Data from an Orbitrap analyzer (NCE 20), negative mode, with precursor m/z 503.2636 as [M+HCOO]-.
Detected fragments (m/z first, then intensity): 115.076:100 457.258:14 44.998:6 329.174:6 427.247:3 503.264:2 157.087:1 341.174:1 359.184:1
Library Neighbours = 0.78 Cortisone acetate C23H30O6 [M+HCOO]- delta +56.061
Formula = C27H38O6
Fragments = 457.258 C27H37O6-, 329.174 C20H25O4-, 115.076 C6H11O2-, 44.998 CHO2-
Neutral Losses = CH2O2 (formic acid from the adduct) to 457.258
Smiles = C(OC(=O)CC(C)(C)C)C(=O)C1(O)CCC2C3CCC4=CC(=O)C=CC4(C)C3C(O)CC21C
Name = prednisolone tebutate
